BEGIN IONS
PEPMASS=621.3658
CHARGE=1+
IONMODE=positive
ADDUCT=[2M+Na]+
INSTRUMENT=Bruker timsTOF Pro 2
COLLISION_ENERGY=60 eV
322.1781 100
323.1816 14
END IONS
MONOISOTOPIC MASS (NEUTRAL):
299.1885
Which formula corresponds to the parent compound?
C19H25NO2
